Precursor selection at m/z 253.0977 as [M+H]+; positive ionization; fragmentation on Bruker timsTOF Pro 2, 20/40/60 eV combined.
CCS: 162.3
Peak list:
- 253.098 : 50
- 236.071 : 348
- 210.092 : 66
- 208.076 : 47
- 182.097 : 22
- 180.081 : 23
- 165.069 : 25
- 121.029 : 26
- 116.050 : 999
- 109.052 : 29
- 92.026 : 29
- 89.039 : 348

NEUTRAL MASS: 252.0899
FRAGMENTS: 236.071 C15H10NO2+; 210.092 C14H12NO+; 208.076 C14H10NO+; 116.050 C8H6N+; 89.039 C7H5+
FORMULA: C15H12N2O2
RDBE: 11
SMILES: N#Cc1ccccc1COc1ccc(C(N)=O)cc1
